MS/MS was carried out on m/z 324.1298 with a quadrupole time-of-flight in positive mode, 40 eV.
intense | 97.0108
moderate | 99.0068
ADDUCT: [M+H]+
CANDIDATE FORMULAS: C14H18FN5OS (+2.8 ppm), C12H20F2N3O3P (+4.6 ppm), C9H18F5N5S (+6.9 ppm); 41 CHNOPSFCl formulas within 10 ppm
FORMULA: C14H18FN5OS
FRAGMENTS: 97.0108 C5H5S+
GROUPS: amide, tertiary amine, pyrrolidine, thiophene
SMILES: CN(CC1CC(F)CN1Cc1cccs1)C(=O)c1nc[nH]n1
